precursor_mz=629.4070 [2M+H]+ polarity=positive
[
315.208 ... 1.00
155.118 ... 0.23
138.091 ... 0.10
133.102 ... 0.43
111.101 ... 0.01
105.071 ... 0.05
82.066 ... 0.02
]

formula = C19H26N2O2
fragments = 315.208 C19H27N2O2+; 155.118 C8H15N2O+; 133.102 C10H13+
smiles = Cc1ccccc1C(C)(C)C(=O)NC1CCC(=O)NC12CCC2
instrument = Bruker timsTOF Pro 2
collision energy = 20/40/60 eV combined
ccs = 251.2
